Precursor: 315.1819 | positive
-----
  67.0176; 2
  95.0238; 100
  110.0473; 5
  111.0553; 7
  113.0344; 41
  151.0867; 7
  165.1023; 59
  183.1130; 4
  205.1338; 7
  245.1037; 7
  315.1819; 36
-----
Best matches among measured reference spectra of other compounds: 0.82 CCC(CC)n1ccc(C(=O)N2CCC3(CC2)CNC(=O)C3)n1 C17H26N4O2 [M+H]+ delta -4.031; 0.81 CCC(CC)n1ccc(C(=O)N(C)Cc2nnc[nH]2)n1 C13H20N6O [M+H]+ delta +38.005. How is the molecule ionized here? [M+H]+. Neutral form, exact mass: 314.1743. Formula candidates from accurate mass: C17H22N4O2 (+1.1 ppm), C12H25F3N4S (-1.8 ppm), C17H30OS2 (+2.6 ppm), C14H26ClF3N2 (+3.1 ppm); 14 CHNOPSFCl formulas within 5 ppm. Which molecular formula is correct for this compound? C17H22N4O2. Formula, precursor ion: C17H23N4O2+. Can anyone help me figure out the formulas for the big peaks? 245.1037 C12H13N4O2+; 165.1023 C9H13N2O+; 95.0238 C4H3N2O+. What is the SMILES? CCC(CC)n1nccc1C(=O)N1CC(C)Oc2ncccc21. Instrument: Orbitrap ID-X. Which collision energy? NCE 20/30/60 merged.
